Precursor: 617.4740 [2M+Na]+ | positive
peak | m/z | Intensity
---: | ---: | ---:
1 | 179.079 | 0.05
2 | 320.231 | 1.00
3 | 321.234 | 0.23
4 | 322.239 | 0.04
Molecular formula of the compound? C16H31N3O2. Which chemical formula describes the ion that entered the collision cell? C32H62N6NaO4+. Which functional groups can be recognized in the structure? amide, urea, long alkyl chain. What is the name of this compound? (2S)-2-{[(cyclooctylmethyl)carbamoyl]amino}-3,3-dimethylbutanamide. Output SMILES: C1CCCC(CNC(=O)NC(C(N)=O)C(C)(C)C)CCC1. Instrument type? Bruker timsTOF Pro 2. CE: 60 eV. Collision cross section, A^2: 266.7.
